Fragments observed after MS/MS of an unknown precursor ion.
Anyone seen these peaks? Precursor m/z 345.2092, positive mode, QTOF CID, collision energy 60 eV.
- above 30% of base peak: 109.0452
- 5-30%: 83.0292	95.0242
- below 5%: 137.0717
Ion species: [M+H]+
Neutral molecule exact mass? 344.2012
Which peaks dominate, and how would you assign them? 109.0452 C7H6F+, 95.0242 C4H3N2O+
Which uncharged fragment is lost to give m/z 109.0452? C12H20N4O
Formula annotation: C19H25FN4O
Please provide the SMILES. CC(C)n1ccc(C(=O)NC2CCN(Cc3ccccc3F)CC2)n1
